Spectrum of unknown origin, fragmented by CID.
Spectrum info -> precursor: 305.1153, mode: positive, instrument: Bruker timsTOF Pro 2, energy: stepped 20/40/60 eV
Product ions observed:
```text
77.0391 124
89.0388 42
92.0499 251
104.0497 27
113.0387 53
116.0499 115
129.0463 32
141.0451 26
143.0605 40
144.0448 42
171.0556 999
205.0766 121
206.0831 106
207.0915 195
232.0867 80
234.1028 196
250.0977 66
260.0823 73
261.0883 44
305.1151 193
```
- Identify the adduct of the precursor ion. [M+H]+
- Exact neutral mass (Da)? 304.1073
- State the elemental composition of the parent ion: C16H13N6O+
- Composition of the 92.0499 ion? C6H6N+
- Composition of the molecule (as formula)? C16H12N6O
- How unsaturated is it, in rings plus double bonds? 14
- Functional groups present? benzene ring, pyridine, pyrazole
- Propose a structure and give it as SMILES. c1cccc(-n2ncc3c(=O)n(Cc4ccccn4)nnc32)c1
- Library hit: 7-phenyl-3-[(pyridin-2-yl)methyl]-3H,4H,7H-pyrazolo[3,4-d][1,2,3]triazin-4-one
